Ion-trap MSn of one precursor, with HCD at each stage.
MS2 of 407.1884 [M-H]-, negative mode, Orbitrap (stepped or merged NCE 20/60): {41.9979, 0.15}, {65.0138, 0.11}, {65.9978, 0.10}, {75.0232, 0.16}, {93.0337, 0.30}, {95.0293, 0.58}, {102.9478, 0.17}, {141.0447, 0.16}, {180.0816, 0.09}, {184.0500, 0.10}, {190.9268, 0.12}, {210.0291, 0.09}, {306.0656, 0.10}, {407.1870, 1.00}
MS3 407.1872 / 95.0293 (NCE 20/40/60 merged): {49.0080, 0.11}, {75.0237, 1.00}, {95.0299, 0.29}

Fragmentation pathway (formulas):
C23H24FN4O2-, minus C17H20N4O2 gives C6H4F-
{"formula": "C23H25FN4O2", "name": "5-{[(3-fluorophenyl)carbonyl]amino}-1-phenyl-N,N-dipropyl-1H-pyrazole-4-carboxamide", "smiles": "CCCN(CCC)C(=O)c1cnn(-c2ccccc2)c1NC(=O)c1cccc(F)c1"}
